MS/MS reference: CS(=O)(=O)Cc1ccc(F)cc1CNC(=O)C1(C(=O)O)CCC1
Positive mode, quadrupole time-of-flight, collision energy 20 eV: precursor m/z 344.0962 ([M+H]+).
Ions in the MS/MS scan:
Intense (over 30%): 246.0933 [C14H13FNO2+], 298.0917 [C14H17FNO3S+], 326.0863 [C15H17FNO4S+]
Moderate (5 to 30%): 201.0387 [C9H10FO2S+], 218.0982 [C13H13FNO+], 344.0969 [C15H19FNO5S+]
Faint (up to 5%): 111.0446 [C6H7O2+], 137.0400 [C8H6FO+], 264.1040 [C14H15FNO3+]
Ion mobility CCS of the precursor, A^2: 173.1
